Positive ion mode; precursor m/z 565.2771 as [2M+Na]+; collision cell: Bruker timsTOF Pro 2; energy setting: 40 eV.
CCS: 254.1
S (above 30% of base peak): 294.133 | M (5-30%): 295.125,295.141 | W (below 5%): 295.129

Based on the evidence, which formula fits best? C14H17N5O. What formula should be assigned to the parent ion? C28H34N10NaO2+.
